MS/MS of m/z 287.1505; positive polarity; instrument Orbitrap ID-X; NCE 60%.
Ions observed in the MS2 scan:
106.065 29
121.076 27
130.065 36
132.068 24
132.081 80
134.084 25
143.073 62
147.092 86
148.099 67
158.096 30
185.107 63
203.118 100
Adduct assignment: [M+H]+
Precursor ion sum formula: C15H19N4O2+
Dominant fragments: 203.118 C12H15N2O+; 147.092 C9H11N2+; 132.081 C9H10N+
Name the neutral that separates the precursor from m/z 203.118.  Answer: C3H4N2O
What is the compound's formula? C15H18N4O2
functional_groups: lactam, aniline nitrogen, benzene ring
Structure, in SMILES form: Cc1noc(C(C)Nc2ccc3c(c2)CCCC(=O)N3)n1
